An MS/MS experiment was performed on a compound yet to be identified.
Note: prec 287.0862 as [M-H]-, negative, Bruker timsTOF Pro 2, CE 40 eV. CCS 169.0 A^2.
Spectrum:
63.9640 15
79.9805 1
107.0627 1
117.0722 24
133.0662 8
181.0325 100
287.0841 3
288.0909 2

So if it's [M-H]-, the molecule itself is 287.0862 + 1.0073 = 288.0935 Da.
Taking C15H16N2O2S from the 44 candidates at 10 ppm (+0.8 ppm error, RDBE 9).
Diagnostic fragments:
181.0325 C9H9O2S-, loss of C6H6N2
117.0722 C9H9-, loss of C6H6N2O2S
63.9640 O2S-, loss of C15H15N2
Confirmed: C1CCc2cc(S(=O)(=O)Nc3cnccc3C)ccc21 (C15H16N2O2S).
